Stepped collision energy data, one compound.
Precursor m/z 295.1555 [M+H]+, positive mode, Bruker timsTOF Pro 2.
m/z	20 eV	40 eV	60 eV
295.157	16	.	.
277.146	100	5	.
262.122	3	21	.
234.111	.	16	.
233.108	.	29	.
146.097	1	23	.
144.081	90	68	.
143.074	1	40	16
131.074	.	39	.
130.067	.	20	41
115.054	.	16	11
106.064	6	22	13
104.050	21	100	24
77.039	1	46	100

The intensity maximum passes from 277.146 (C17H17N4+) at low energy to 77.039 (C6H5+) at high energy.
{"fragments": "277.146 C17H17N4+; 262.122 C16H14N4+; 131.074 C9H9N+; 130.067 C9H8N+; 115.054 C9H7+; 106.064 C7H8N+; 104.050 C7H6N+; 77.039 C6H5+", "formula": "C17H18N4O", "smiles": "c1(C(C)Nc2cccc(CO)c2)cn(-c2ccccc2)nn1", "name": "(3-{[1-(1-phenyl-1H-1,2,3-triazol-4-yl)ethyl]amino}phenyl)methanol"}
